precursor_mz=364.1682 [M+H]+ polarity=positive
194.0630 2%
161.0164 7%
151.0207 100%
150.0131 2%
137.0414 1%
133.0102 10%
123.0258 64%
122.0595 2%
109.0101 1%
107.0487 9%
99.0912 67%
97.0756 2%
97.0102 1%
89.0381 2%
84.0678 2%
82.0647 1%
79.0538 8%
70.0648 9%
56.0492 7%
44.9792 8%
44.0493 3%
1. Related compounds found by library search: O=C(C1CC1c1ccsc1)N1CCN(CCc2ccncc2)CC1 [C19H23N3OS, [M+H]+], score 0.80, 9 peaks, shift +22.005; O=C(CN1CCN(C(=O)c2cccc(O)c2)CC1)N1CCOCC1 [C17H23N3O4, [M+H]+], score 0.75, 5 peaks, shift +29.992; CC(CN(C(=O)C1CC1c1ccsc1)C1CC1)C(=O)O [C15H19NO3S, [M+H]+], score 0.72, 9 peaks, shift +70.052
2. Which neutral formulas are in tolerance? C11H19F6N7 (+0.9 ppm), C15H23F2N3O5 (+1.0 ppm), C18H25N3O3S (-2.0 ppm), C26H21NO (-3.8 ppm); 35 CHNOPSFCl formulas within 5 ppm
3. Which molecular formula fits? C18H25N3O3S
4. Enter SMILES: C1C(C(=O)N2CCN(CC(=O)N3CCOCC3)CC2)C1c1ccsc1
5. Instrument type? Orbitrap ID-X
6. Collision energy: NCE 60%
